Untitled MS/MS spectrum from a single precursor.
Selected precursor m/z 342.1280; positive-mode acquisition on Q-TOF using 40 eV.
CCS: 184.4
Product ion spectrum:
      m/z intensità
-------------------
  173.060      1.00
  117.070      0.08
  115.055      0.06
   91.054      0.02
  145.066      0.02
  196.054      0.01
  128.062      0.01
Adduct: [M+H]+
Formula: C18H19N3O2S
Smiles: c1(C)cccc2c(C)c(C(=O)N3CCN(c4nccs4)CC3)oc12
